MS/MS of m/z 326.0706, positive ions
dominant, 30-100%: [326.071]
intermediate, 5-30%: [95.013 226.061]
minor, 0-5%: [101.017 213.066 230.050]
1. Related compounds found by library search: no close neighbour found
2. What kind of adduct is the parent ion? [M+H]+
3. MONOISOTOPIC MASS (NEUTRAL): 325.0633
4. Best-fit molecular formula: C15H11N5O2S
5. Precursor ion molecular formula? C15H12N5O2S+
6. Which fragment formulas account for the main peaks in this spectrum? 95.013 C5H3O2+
7. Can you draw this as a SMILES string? Cc1nnc2sc(-c3ccc(NC(=O)c4ccco4)cc3)nn12
8. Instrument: Orbitrap ID-X
9. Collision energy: NCE 20%
